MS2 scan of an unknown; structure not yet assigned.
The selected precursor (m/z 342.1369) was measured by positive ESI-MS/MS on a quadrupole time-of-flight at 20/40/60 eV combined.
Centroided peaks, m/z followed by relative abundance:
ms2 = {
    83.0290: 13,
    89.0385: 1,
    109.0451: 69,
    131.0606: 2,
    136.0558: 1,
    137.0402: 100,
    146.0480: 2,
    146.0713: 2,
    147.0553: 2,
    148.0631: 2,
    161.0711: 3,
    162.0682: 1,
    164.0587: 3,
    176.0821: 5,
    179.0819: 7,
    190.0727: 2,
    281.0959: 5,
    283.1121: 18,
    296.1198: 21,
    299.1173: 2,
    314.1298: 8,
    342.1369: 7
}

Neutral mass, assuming [M+H]+: 342.1369 - 1.0073 = 341.1296 Da.
How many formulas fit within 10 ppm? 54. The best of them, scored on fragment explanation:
C14H17F2N5O3 -0.9 ppm, 80%
C17H16FN5O2 +2.4 ppm, 94%
C14H20FN5O2S -7.5 ppm, 80%
Fragment-based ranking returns C17H16FN5O2; error = +2.4 ppm, RDBE = 12.
Product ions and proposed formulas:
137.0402 C8H6FO+, loss of C9H11N5O
109.0451 C7H6F+, loss of C10H11N5O2; fluorobenzyl
Suggested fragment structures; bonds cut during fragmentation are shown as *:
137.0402 *C(=O)c1ccc(C)c(F)c1
109.0451 *c1ccc(C)c(F)c1
Annotation: c1cc(NC(=O)c2ccc(C)c(F)c2)cc(-n2nnnc2C)c1OC, C17H16FN5O2
